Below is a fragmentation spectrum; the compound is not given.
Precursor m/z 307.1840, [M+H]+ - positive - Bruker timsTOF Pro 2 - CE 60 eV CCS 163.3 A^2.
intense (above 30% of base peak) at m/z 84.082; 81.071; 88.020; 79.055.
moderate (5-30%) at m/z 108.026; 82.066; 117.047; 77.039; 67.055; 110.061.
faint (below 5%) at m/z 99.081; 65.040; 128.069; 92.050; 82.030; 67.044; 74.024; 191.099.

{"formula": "C14H24F2N2O3", "name": "N-(2,2-difluoroethyl)-4-[(oxan-2-yl)methoxy]piperidine-1-carboxamide", "smiles": "C(F)(F)CNC(=O)N1CCC(OCC2CCCCO2)CC1"}
